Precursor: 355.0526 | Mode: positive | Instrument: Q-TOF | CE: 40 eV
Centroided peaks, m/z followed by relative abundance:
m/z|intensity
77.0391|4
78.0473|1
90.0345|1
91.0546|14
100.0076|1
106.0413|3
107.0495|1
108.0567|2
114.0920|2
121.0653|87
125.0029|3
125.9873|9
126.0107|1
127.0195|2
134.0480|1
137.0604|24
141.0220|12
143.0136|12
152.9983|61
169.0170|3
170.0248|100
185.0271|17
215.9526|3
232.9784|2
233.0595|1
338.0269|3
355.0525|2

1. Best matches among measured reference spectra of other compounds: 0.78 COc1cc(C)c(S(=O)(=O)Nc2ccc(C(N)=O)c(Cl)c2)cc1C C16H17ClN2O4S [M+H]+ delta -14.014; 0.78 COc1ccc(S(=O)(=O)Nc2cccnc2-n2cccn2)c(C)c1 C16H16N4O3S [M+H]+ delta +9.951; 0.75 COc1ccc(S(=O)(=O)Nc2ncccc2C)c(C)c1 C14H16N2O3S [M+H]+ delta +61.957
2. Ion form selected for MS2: [M+H]+
3. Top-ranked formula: C15H15ClN2O4S
4. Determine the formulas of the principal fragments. 185.0271 C8H9O3S+, 121.0653 C8H9O+, 91.0546 C7H7+
5. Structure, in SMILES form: COc1ccc(S(=O)(=O)Nc2ccc(C(N)=O)c(Cl)c2)c(C)c1
